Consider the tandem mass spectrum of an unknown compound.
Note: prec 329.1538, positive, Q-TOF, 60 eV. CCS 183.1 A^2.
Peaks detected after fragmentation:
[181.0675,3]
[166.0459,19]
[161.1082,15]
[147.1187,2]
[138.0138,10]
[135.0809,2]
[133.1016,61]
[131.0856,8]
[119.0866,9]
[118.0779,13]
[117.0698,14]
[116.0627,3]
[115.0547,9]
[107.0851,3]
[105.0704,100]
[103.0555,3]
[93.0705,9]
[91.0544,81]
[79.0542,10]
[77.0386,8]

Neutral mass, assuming [M+H]+: 329.1538 - 1.0073 = 328.1465 Da.
Taking C15H24N2O4S from the 50 candidates at 10 ppm (+2.6 ppm error, RDBE 5).
Annotated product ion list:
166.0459 C9H10OS+, loss of C6H15N2O3
138.0138 C7H6OS+, loss of C8H19N2O3
133.1016 C10H13+, loss of C5H12N2O4S
118.0779 C9H10+, loss of C6H15N2O4S
117.0698 C9H9+, loss of C6H16N2O4S
115.0547 C9H7+, loss of C6H18N2O4S
79.0542 C6H7+, loss of C9H18N2O4S
Output: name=1-[2-(4-tert-butylbenzenesulfonyl)ethyl]-3-(2-hydroxyethyl)urea; formula=C15H24N2O4S; smiles=CC(C)(C)c1ccc(S(=O)(=O)CCNC(=O)NCCO)cc1
